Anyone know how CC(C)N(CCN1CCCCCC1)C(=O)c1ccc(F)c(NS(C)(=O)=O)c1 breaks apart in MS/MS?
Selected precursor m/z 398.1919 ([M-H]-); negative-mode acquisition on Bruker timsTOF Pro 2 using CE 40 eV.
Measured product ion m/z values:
++ (5-30%): 76.9706	207.0939	285.0709
+++ (>30%): 320.2138	398.1925
